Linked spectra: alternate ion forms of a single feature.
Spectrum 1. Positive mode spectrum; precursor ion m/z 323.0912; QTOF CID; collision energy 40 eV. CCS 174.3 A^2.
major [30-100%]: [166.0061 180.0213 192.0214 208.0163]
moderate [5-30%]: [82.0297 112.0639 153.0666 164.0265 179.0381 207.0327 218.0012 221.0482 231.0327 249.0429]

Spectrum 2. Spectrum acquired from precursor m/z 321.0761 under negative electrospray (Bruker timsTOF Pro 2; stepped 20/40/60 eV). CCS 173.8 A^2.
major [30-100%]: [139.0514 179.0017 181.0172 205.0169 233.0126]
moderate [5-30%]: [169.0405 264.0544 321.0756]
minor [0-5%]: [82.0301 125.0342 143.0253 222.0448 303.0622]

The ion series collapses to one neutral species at 322.0839 from 323.0912 as [M+H]+; 322.0834 from 321.0761 as [M-H]-.
FORMULA: C14H15ClN4O3
FRAGMENTS: from the [M-H]- precursor, 264.0544 C12H11ClN3O2-, 181.0172 C8H6ClN2O-, 139.0514 C6H7N2O2-
SMILES: Cn1c(CNc2cc(Cl)ccc2C(N)=O)cc(=O)n(C)c1=O
NAME: 4-chloro-2-{[(1,3-dimethyl-2,6-dioxo-1,2,3,6-tetrahydropyrimidin-4-yl)methyl]amino}benzamide
